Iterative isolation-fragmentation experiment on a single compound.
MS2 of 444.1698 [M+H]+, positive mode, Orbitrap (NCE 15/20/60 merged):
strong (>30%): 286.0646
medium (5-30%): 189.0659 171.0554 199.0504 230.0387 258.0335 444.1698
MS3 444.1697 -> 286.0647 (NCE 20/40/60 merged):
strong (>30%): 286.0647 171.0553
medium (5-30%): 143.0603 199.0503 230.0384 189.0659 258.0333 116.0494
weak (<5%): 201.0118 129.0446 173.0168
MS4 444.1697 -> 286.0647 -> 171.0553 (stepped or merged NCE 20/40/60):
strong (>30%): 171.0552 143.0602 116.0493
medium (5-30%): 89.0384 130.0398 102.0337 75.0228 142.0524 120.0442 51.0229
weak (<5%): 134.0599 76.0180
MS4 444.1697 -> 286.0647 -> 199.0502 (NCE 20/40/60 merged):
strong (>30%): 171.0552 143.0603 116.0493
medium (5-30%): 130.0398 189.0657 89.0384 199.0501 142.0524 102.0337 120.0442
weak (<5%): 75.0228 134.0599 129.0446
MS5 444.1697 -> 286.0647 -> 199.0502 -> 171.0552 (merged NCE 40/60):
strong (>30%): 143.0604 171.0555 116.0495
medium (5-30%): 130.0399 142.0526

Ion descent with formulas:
C21H26N5O4S+ -(C7H14N2O2)-> C14H12N3O2S+
Question: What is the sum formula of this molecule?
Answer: C21H25N5O4S
Question: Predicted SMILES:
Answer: CCOC(=O)N1CCN(C(=O)CSc2nc3c([nH]c4ccccc43)c(=O)n2CC)CC1
